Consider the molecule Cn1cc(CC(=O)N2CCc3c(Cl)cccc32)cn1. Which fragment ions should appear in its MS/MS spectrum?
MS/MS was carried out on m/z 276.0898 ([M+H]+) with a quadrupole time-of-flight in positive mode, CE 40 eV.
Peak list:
**over 30%** 95.061 119.074
**5 to 30%** 118.066 123.056 154.042
**up to 5%** 117.058 166.042
